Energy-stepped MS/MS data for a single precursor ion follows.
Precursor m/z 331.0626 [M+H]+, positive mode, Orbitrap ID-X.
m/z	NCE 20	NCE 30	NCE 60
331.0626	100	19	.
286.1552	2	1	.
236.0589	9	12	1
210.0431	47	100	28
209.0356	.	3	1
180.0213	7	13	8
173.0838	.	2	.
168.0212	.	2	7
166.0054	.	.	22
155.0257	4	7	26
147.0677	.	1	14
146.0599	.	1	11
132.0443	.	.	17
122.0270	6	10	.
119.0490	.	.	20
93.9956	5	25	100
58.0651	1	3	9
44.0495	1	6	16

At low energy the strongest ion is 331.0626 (C12H16ClN4O3S+), but at high energy 93.9956 (CH4NO2S+) outgrows it.
{"fragments": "236.0589 C11H11ClN3O+; 210.0431 C9H9ClN3O+; 122.0270 C3H8NO2S+; 93.9956 CH4NO2S+", "formula": "C12H15ClN4O3S", "smiles": "CNS(=O)(=O)CCn1cc(-c2ccc(OC)cc2Cl)nn1", "name": "2-[4-(2-chloro-4-methoxyphenyl)-1H-1,2,3-triazol-1-yl]-N-methylethane-1-sulfonamide"}
